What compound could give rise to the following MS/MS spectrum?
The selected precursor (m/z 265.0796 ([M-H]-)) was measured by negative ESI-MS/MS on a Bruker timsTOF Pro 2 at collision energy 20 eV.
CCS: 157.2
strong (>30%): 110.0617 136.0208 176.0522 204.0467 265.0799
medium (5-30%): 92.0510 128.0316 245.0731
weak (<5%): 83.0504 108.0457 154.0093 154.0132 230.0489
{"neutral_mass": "266.0867", "fragments": "136.0208 C7H3FNO-; 128.0316 C6H4F2N-; 110.0617 C6H8NO-", "formula": "C13H12F2N2O2", "rdbe": "8", "groups": "amide, benzene ring, aryl fluoride", "smiles": "Cc1noc(C)c1CC(=O)Nc1cc(F)ccc1F", "name": "N-(2,5-difluorophenyl)-2-(3,5-dimethyl-1,2-oxazol-4-yl)acetamide"}
